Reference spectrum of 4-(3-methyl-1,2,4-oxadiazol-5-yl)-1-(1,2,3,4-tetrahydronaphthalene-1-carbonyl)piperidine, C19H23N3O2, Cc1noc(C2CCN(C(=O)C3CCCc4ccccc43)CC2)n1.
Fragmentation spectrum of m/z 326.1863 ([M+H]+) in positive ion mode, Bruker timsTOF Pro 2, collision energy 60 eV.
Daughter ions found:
84.081:70[C5H10N+] 91.055:999[C7H7+] 94.066:21[C6H8N+] 103.055:26[C8H7+] 112.077:27[C6H10NO+] 115.055:84[C9H7+] 116.063:190[C9H8+] 128.062:27[C10H8+] 129.071:153[C10H9+] 131.086:928[C10H11+] 168.114:23[C8H14N3O+]
